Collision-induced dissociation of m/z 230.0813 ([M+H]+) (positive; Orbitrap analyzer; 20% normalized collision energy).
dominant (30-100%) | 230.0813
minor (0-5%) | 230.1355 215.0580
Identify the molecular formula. C13H11NO3. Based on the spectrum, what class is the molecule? Organoheterocyclic compounds / Quinolines and derivatives. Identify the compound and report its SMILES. COc1ccc2c(OC)c3ccoc3nc2c1. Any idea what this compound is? Evolitrine. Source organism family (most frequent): Rutaceae.
